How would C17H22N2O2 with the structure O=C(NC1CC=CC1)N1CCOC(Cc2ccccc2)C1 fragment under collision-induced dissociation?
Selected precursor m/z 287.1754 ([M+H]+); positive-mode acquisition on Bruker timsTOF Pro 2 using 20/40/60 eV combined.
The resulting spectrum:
65.039:23 [C5H5+] 74.060:92 [C3H8NO+] 91.055:869 [C7H7+] 115.055:75 [C9H7+] 117.071:199 [C9H9+] 178.124:999 [C11H16NO+] 204.103:34 [C12H14NO2+] 287.176:275 [C17H23N2O2+]
CCS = 167.8
